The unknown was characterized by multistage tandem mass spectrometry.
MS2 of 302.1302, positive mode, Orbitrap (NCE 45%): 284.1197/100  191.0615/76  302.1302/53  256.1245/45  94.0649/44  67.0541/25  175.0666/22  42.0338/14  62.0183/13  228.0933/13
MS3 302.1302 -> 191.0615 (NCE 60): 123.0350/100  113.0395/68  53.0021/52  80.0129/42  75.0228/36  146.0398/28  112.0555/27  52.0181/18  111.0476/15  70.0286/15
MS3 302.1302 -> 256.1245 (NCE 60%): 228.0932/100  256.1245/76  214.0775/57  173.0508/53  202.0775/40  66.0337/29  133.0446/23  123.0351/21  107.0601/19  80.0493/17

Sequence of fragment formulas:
C16H17FN3O2+ -(CH2O2)-> C15H15FN3+
{"adduct": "[M+H]+", "formula": "C16H16FN3O2", "smiles": "C1CC(C(=O)O)CN(c2ccc(-c3ccc(F)cc3)nn2)C1"}
